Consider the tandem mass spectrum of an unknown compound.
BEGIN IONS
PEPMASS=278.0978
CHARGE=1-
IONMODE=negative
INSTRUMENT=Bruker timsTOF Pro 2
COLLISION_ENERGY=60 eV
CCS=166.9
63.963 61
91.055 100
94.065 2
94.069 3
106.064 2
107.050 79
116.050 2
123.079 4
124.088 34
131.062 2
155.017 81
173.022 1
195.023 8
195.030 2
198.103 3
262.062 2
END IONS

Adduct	[M-H]-
Neutral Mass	279.1041
Precursor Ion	C13H16N3O2S-
Fragments	155.017 C7H7O2S-, 124.088 C6H10N3-, 91.055 C7H7-, 63.963 O2S-
Formula	C13H17N3O2S
Rdbe	7
Groups	aniline nitrogen, sulfonamide, benzene ring, pyrazole
Smiles	Cc1ccc(S(=O)(=O)Nc2cc(C(C)C)n[nH]2)cc1
